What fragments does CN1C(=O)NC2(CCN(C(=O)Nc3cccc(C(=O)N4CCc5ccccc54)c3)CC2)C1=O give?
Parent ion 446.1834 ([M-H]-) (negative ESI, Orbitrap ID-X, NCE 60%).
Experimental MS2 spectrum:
strong (>30%): 182.0934
medium (5-30%): 41.9981 138.0434
weak (<5%): 113.0356 139.0881
